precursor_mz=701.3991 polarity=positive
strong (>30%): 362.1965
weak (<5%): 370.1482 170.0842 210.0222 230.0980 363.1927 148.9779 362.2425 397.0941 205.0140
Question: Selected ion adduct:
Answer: [2M+Na]+
Question: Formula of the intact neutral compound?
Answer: C19H25N5O
Question: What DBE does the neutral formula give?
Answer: 10
Question: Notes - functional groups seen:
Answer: amide; tertiary amine; benzene ring; pyrrolidine; pyrimidine
Question: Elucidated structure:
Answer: CCc1ccccc1C(=O)N1CCC(N(C)Cc2nccc(N)n2)C1
Question: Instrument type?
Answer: Bruker timsTOF Pro 2
Question: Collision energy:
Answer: 20/40/60 eV combined
Question: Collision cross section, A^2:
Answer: 261.2
